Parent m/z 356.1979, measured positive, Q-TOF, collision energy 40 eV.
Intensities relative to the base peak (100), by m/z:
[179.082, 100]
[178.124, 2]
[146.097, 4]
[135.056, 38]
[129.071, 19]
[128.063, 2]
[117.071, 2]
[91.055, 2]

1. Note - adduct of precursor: [M+H]+
2. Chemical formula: C20H25N3O3
3. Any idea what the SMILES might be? COCC1(c2ccccc2)CN(C(=O)c2n[nH]c3c2CC(C)OC3C)C1
